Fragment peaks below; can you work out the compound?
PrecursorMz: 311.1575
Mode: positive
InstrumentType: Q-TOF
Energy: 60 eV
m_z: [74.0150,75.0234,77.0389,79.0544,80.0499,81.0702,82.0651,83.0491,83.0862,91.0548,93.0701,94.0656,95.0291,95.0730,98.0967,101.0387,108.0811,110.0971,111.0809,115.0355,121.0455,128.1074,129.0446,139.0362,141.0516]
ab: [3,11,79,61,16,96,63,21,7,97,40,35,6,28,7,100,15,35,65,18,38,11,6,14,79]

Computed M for [M+H]+: 311.1575 - 1.0073 = 310.1502
Q: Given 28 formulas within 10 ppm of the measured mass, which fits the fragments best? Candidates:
C11H18N8O3 +0.1 ppm, 93%
C16H20F2N2O2 +3.0 ppm, 100%
C16H23FN2OS -4.2 ppm, 88%
C19H19FN2O +6.7 ppm, 88%
C15H22N2O5 -8.5 ppm, 93%
Since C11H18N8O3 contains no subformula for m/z 95.0291, and C16H20F2N2O2 yields C6H4F+, the latter is preferred.
In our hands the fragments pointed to C16H20F2N2O2: +3.0 ppm, RDBE 7.
Top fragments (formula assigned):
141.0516 C8H7F2+, loss of C8H14N2O2
111.0809 C7H11O+, loss of C9H10F2N2O
101.0387 C8H5+, loss of C8H16F2N2O2
81.0702 C6H9+, loss of C10H12F2N2O2
77.0389 C6H5+, loss of C10H16F2N2O2; phenyl
Compound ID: 1-[2-(2,3-difluorophenyl)ethyl]-3-{6-oxaspiro[2.5]octan-1-yl}urea; molecular formula C16H20F2N2O2; SMILES O=C(NCCc1cccc(F)c1F)NC1CC12CCOCC2
FYI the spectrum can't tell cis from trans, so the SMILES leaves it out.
